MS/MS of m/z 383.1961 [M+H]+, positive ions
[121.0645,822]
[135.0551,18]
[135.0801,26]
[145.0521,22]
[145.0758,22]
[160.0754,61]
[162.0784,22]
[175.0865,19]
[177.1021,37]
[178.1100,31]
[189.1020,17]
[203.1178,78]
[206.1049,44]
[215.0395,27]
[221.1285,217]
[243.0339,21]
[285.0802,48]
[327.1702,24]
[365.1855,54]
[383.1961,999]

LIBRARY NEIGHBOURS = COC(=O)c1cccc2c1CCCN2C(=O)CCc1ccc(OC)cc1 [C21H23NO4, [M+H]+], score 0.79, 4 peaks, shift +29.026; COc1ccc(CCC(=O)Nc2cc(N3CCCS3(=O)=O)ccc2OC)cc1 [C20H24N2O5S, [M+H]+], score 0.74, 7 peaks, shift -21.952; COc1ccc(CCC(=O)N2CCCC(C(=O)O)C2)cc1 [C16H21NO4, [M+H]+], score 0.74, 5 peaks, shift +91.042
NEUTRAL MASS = 382.1893
FORMULA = C22H26N2O4
SMILES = COc1ccc(CCC(=O)Nc2ccc(OC)c(N3CCCCC3=O)c2)cc1
INSTRUMENT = Orbitrap ID-X
COLLISION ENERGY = merged NCE 20/45/60
